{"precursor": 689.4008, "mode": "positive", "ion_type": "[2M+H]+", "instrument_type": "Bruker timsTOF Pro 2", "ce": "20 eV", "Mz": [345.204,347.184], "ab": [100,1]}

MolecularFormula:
C17H24N6O2
